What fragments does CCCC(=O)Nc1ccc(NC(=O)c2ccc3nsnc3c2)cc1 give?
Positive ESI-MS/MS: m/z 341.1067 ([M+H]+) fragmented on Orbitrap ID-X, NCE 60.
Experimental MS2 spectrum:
DOMINANT: [162.9958 [C7H3N2OS+]]
INTERMEDIATE: [107.0599 [C6H7N2+] 135.0008 [C6H3N2S+] 137.0165 [C6H5N2S+]]
MINOR: [43.0540 [C3H7+] 108.0678 [C6H8N2+] 153.0114 271.0652 [C13H11N4OS+]]
